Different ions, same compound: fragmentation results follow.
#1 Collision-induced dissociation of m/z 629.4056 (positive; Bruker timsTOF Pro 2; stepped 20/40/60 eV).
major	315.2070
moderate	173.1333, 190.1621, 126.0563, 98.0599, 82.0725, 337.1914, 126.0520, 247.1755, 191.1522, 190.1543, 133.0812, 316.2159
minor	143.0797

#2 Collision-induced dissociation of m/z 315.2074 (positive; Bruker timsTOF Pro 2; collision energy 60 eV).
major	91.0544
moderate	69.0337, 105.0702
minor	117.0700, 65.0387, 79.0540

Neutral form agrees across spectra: 314.1992 from 629.4056 as [2M+H]+; 314.2001 from 315.2074 as [M+H]+.
Formula: C19H26N2O2
Fragments: from the [2M+H]+ precursor, 315.2070 C19H27N2O2+; 173.1333 C13H17+; 126.0563 C6H8NO2+; 98.0599 C5H8NO+
Smiles: C1CC1C(=O)NCC(=O)NC1CCCCC1Cc1ccccc1
